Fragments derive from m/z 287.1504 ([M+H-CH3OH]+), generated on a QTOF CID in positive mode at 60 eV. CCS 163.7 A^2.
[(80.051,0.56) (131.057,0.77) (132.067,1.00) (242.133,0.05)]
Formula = C16H22N4O3
Precursor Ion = C15H19N4O2+
Smiles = COC1CCN(Cc2cn(C)nc2C(=O)NCc2ccoc2)C1
